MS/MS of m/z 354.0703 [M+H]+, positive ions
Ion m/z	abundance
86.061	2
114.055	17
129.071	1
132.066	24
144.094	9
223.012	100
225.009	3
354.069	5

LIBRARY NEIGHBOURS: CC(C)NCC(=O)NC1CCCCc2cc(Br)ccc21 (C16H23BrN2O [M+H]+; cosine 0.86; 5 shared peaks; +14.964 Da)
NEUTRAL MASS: 353.0627
FORMULA: C16H20BrNO3
PRECURSOR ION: C16H21BrNO3+
RDBE: 7
SMILES: CC(C)(C(=O)O)C(=O)NC1CCCCc2cc(Br)ccc21
INSTRUMENT: Bruker timsTOF Pro 2
COLLISION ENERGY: 20 eV
CCS: 174.9
